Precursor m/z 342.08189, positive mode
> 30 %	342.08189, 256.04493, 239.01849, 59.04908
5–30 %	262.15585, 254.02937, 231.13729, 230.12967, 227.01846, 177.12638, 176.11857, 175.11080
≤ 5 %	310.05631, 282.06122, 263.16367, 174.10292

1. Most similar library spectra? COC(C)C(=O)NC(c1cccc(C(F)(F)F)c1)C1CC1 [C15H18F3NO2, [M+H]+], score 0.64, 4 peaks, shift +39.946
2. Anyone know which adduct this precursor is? [M+H]+
3. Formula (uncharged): C14H20BrN3O2
4. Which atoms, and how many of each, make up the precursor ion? C14H21BrN3O2+
5. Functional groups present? amide, methoxy, pyridine, aryl bromide
6. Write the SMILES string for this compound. c12c(Br)cnc(N(C)C)c1CN(C(=O)C(C)OC)CC2
7. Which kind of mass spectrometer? Orbitrap ID-X
8. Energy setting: NCE 30
